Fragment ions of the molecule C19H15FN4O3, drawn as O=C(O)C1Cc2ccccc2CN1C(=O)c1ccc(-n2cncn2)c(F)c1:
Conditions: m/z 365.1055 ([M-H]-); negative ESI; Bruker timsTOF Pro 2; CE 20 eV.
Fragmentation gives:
msms <- data.frame(mass_to_charge = c(130.0660, 158.0610, 162.0470, 293.1208, 301.1092, 321.1154, 365.1053),
  rel = c(4, 8, 18, 5, 15, 100, 24),
  annotation = c("C9H8N-", "C10H8NO-", "C8H5FN3-", "C17H14FN4-", "C18H13N4O-", "C18H14FN4O-", "C19H14FN4O3-"))
Ion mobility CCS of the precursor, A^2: 203.2
